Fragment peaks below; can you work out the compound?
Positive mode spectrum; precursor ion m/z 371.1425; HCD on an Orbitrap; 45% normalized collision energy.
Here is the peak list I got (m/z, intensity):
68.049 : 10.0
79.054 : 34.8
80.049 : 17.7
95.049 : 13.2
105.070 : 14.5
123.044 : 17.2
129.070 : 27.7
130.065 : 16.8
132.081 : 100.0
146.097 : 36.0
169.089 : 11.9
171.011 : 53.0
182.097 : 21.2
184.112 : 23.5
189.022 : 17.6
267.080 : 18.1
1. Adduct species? [M+H]+
2. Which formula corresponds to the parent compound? C20H22N2O3S
3. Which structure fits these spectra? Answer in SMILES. COc1ccccc1S(=O)(=O)NCC#CCN1CCc2ccccc2C1
